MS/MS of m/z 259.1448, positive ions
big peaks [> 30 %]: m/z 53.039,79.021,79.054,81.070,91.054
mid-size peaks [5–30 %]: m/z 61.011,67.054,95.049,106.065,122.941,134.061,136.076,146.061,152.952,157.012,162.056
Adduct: [M+H-H2O]+
Candidate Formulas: C12H21FN2O4 (-1.6 ppm), C15H20N2O3 (+2.5 ppm), C13H22F2N2S (+3.3 ppm), C14H25ClO3 (-4.1 ppm); 6 CHNOPSFCl formulas within 5 ppm
Formula: C15H20N2O3
Fragments: 162.056 C9H8NO2+; 136.076 C8H10NO+; 106.065 C7H8N+; 91.054 C7H7+; 81.070 C6H9+; 79.054 C6H7+; 67.054 C5H7+; 53.039 C4H5+
Smiles: O=C(NCCC1(O)CCC1)Nc1cccc2c1CCO2
Instrument: Orbitrap ID-X
Collision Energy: NCE 60%
